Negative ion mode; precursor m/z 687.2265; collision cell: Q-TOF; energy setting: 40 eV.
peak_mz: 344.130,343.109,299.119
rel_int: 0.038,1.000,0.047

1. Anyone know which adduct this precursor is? [2M-H]-
2. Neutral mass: 344.1172
3. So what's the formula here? C18H17FN2O4
